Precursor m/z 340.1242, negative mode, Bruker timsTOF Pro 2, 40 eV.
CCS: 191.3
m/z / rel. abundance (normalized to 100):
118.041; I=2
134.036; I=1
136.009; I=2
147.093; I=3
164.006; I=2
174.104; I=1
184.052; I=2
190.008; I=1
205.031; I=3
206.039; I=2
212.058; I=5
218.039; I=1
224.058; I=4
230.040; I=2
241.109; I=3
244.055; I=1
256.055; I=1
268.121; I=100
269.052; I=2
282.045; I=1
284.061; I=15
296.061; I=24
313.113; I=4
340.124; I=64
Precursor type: [M-H]-
List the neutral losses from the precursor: C4H8 (butene) to 284.061
Suggest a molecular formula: C17H19N5OS
Give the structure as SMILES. Cc1csc(-c2cnc(C=Cc3ccnn3CC(C)C)[nH]c2=O)n1
